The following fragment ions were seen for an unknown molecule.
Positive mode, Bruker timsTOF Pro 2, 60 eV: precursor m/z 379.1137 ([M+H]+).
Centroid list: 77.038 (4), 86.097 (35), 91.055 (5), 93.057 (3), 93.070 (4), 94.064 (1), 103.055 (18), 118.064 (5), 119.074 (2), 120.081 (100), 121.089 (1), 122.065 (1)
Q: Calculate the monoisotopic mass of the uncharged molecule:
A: 378.1055
Q: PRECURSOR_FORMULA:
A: C17H24BrN4O+
Q: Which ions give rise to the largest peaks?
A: 120.081 C8H10N+; 103.055 C8H7+; 86.097 C5H12N+
Q: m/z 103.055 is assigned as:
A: C8H7+
Q: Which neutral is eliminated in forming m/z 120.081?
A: C9H14BrN3O
Q: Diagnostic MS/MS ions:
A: 91.055 = benzyl/tropylium, 86.097 = leucine/isoleucine immonium, 77.038 = phenyl
Q: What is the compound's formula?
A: C17H23BrN4O
Q: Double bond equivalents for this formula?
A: 8
Q: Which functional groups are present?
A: amide; primary amine; benzene ring; pyrazole; aryl bromide
Q: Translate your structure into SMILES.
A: CC(C)CC(N)C(=O)Nc1ccc(CCn2cc(Br)cn2)cc1
Q: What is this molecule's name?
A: 2-amino-N-{4-[2-(4-bromo-1H-pyrazol-1-yl)ethyl]phenyl}-4-methylpentanamide
